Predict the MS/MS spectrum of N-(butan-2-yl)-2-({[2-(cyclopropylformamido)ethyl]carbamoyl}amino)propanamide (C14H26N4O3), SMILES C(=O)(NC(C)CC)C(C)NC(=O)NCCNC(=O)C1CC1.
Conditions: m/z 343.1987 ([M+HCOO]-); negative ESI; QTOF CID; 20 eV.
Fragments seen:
127.0883 49
143.1193 255
153.0673 379
169.0987 228
224.1029 34
297.1935 999
Ion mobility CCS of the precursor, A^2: 183.1
